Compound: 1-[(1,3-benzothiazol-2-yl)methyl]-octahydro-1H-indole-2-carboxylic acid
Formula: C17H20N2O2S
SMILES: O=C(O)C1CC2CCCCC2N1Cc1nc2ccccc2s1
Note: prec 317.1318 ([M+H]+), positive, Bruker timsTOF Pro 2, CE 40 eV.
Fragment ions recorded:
182.118(1000), 136.112(253), 109.101(208), 154.123(172), 88.039(149), 148.022(123), 95.086(78), 271.127(51), 74.024(47), 67.055(36), 107.086(30)
CCS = 170.4
